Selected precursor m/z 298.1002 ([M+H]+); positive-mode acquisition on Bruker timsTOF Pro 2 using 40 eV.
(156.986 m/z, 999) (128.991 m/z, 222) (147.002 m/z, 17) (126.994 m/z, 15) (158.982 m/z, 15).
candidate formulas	C15H17ClFNO2 (-0.9 ppm), C10H18Cl2FN5 (+2.0 ppm), C16H15N3OS (-2.2 ppm), C8H14ClF2N7O (+4.3 ppm), C11H10F3N7 (-6.9 ppm); 35 CHNOPSFCl formulas within 10 ppm
formula	C15H17ClFNO2
smiles	O=C(c1cc(Cl)ccc1F)N1CCC(C2(O)CC2)CC1
